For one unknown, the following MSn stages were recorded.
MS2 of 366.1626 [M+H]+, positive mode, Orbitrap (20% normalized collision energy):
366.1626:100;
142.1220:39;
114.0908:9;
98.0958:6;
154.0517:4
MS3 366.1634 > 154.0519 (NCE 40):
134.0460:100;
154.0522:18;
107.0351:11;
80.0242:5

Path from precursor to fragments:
C21H24N3OS+ -(C11H18NOS)-> C10H6N2+
1. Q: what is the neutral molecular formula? C21H23N3OS
2. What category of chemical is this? Benzothiazines / Phenothiazines
3. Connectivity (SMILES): C1CC(O)CCN1CCCN1c2ccccc2Sc2ccc(C#N)cc21
4. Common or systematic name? periciazine
